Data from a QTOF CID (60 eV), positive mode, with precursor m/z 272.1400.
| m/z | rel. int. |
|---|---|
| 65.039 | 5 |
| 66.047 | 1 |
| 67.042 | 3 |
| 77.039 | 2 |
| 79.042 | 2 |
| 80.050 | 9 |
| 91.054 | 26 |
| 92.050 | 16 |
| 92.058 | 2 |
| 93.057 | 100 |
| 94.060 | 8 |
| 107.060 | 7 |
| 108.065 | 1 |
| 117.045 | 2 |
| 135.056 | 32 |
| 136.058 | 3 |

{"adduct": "[M+H]+", "neutral_mass": "271.1321", "candidate_formulas": "C9H23Cl2N5 (-1.2 ppm), C15H17N3O2 (+2.4 ppm), C7H21N5O4S (+4.8 ppm), C10H18ClN7 (+5.5 ppm), C7H22ClN7S (-6.9 ppm); 18 CHNOPSFCl formulas within 10 ppm", "formula": "C15H17N3O2", "precursor_ion": "C15H18N3O2+", "rdbe": "9", "smiles": "COc1ccccc1CNC(=O)NCc1cccnc1"}
